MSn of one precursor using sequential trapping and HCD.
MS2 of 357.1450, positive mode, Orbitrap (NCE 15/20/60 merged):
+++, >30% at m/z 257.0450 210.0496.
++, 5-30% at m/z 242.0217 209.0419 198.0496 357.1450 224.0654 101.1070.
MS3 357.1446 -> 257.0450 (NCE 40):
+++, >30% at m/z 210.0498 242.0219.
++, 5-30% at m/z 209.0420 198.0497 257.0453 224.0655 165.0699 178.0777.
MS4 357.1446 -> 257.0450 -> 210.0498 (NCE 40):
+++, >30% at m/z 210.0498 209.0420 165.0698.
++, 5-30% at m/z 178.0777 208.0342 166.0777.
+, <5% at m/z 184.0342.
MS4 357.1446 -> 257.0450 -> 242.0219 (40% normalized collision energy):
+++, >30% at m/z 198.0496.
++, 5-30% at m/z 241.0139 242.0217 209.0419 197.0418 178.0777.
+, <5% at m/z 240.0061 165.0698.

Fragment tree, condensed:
C20H25N2S2+ -(C5H12N2)-> C15H13S2+ -(CH3S)-> C14H10S+
C20H25N2S2+ -(C5H12N2)-> C15H13S2+ -(CH3)-> C14H10S2+
adduct	[M+H]+
formula	C20H24N2S2
class	Dibenzothiepins
smiles	CSc1ccc2c(c1)C(N1CCN(C)CC1)Cc1ccccc1S2
